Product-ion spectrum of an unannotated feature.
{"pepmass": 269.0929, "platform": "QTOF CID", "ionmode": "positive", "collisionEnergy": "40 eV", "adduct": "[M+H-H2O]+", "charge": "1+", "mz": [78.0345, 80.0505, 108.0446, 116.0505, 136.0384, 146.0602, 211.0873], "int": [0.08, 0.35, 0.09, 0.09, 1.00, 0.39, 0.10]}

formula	C15H14N2O4
smiles	O=C(O)Cc1ccccc1NC(=O)c1coc(C2CC2)n1
